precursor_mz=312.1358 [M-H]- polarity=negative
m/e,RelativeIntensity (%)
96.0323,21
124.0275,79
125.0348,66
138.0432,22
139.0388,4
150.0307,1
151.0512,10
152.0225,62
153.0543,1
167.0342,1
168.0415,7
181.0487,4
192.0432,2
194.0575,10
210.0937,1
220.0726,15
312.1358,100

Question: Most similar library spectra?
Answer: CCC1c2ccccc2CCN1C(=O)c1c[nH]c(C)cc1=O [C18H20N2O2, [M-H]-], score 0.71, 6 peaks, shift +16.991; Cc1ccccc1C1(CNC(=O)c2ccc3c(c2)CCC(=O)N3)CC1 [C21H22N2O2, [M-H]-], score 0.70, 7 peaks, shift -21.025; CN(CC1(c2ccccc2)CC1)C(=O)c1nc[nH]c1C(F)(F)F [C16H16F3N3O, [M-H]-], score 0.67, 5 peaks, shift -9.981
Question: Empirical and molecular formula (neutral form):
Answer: C17H19N3O3
Question: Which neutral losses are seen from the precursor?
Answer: C7H8 (toluene) to 220.0726
Question: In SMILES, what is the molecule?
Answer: n1(C)c(=O)[nH]cc(C(=O)N2CCCC2Cc2ccccc2)c1=O
Question: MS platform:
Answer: Bruker timsTOF Pro 2
Question: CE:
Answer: 40 eV
Question: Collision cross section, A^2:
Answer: 187.1
